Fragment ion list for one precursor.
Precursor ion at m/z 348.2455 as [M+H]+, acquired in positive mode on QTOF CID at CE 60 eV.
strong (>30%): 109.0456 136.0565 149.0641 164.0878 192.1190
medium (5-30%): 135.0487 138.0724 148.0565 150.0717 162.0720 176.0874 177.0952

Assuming [M+H]+, subtracting the adduct gives 348.2455 - 1.0073 = 347.2382 Da for the neutral.
Candidates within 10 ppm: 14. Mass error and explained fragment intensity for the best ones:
C20H30FN3O +2.7 ppm, 100%
C13H27F2N9 +7.1 ppm, 31%
C15H33N5O2S +7.9 ppm, 90%
The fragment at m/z 109.0456 argues against C15H33N5O2S, since only C20H30FN3O gives a fit, namely C7H6F+.
C20H30FN3O was retained as the molecular formula: +2.7 ppm, RDBE 7, best fragment agreement.
Fragment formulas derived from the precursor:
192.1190 C12H15FN+, loss of C8H16N2O
177.0952 C11H12FN+, loss of C9H19N2O
164.0878 C10H11FN+, loss of C10H20N2O
150.0717 C9H9FN+, loss of C11H22N2O
149.0641 C9H8FN+, loss of C11H23N2O
148.0565 C9H7FN+, loss of C11H24N2O
136.0565 C8H7FN+, loss of C12H24N2O
135.0487 C8H6FN+, loss of C12H25N2O
109.0456 C7H6F+, loss of C13H25N3O; fluorobenzyl
Confirmed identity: N-(4-{[1-(4-fluoro-2-methylphenyl)piperidin-3-yl]amino}cyclohexyl)acetamide, C20H30FN3O, CC(=O)NC1CCC(NC2CCCN(c3ccc(F)cc3C)C2)CC1
